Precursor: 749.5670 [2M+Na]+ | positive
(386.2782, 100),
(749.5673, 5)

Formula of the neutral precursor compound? C21H37N3O2
Which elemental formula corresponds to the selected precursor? C42H74N6NaO4+
Which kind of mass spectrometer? Bruker timsTOF Pro 2
Which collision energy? 20 eV
Collision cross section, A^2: 277.5
